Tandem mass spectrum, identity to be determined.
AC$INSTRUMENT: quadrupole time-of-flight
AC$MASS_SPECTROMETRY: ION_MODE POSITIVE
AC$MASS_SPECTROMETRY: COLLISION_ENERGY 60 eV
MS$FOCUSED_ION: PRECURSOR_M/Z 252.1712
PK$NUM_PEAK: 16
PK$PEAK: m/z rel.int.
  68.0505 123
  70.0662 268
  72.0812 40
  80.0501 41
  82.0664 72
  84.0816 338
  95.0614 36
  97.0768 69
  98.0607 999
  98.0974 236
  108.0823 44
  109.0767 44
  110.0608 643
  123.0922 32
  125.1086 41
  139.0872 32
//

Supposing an [M+H]+ ion, M works out to 252.1712 - 1.0073 = 251.1639 Da.
Within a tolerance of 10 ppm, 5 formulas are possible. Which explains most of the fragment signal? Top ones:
C13H21N3O2 +2.2 ppm, 100%
C10H22FN3O3 -2.4 ppm, 30%
C11H26NO3P -4.4 ppm, 29%
C12H26ClNO2 -5.1 ppm, 1%
C8H22ClN7 +5.6 ppm, 29%
Top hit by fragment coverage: C13H21N3O2 [+2.2 ppm, RDBE 5]
Main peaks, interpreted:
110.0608 C6H8NO+, loss of C7H14N2O
98.0974 C6H12N+, loss of C7H10N2O2
98.0607 C5H8NO+, loss of C8H14N2O
84.0816 C5H10N+, loss of C8H12N2O2
82.0664 C5H8N+, loss of C8H14N2O2
70.0662 C4H8N+, loss of C9H14N2O2
68.0505 C4H6N+, loss of C9H16N2O2
These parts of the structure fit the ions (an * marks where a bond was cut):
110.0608 *Cc1oc(C)nc1C
98.0607 *c1oc(C)nc1C
Assigned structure CCC1C(=O)NCCCN1Cc1oc(C)nc1C; molecular formula C13H21N3O2.
